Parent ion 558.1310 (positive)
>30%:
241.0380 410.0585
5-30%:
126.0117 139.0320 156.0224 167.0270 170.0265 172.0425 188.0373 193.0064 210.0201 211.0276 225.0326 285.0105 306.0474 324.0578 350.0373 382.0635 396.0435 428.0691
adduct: [M+H]+
formula: C21H27N5O9S2
groups: ester; amide; lactam; methoxy; thioether; thiazole
smiles: COCC1=C(C(=O)OC(C)OC(=O)OC(C)C)N2C(=O)C(NC(=O)C(=NOC)c3csc(N)n3)C2SC1
name: cefpodoxime proxetil
instrument: Orbitrap ID-X
collision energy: NCE 20
